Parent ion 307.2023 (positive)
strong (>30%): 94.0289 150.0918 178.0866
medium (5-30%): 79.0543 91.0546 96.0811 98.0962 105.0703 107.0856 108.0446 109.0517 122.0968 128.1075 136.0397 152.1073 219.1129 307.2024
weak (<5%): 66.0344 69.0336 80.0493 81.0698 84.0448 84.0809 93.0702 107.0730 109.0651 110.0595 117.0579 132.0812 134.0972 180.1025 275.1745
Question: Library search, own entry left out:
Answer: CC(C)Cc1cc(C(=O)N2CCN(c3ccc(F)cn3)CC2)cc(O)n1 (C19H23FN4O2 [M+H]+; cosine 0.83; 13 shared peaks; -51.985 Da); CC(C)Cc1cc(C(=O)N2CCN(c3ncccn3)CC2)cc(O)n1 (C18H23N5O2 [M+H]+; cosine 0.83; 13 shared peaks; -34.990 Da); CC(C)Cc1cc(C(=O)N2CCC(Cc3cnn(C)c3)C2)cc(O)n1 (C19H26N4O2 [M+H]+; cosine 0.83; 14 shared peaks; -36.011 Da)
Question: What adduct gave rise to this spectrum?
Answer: [M+H]+
Question: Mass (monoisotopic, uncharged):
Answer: 306.1943
Question: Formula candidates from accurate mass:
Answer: C10H26N8OS (0.0 ppm), C17H26N2O3 (+2.2 ppm), C15H28F2N2S (+2.9 ppm), C17H26F4 (-6.7 ppm), C14H30N2O3S (-8.8 ppm); 14 CHNOPSFCl formulas within 10 ppm
Question: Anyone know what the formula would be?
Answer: C17H26N2O3
Question: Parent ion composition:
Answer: C17H27N2O3+
Question: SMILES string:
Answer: COCC1CCN(C(=O)c2cc(O)nc(CC(C)C)c2)CC1
Question: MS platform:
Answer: Bruker timsTOF Pro 2
Question: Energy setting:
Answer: 40 eV
Question: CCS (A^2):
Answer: 184.3
